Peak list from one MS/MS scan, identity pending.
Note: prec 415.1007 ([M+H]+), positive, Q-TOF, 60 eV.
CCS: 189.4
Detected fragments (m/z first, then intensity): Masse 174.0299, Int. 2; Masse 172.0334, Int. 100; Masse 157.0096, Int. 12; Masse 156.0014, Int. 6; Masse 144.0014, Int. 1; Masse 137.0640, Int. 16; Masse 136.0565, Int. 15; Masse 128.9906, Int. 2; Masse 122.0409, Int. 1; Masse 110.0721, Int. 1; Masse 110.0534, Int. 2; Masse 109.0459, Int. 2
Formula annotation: C17H20ClFN4O3S. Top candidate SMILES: Cc1cc(NC(=O)CN(C)c2ccc(F)c(Cl)c2)n(C2CCS(=O)(=O)C2)n1.
